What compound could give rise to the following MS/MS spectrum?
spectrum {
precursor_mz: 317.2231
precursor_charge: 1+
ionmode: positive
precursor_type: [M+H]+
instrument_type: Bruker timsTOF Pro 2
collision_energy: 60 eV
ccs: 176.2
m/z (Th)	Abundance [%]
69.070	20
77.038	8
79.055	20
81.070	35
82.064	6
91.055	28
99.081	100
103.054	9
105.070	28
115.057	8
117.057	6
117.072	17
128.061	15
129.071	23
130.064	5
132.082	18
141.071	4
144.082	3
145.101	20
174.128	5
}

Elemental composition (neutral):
C19H28N2O2
Connectivity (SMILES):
CC1(C(=O)N2CCC(CN)(c3ccccc3)CC2)CCCOC1
